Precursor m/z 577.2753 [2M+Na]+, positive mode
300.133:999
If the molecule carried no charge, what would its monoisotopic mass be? 277.1426
Neutral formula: C14H19N3O3
Which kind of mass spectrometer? Bruker timsTOF Pro 2
CE: 40 eV
Collision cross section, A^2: 251.2
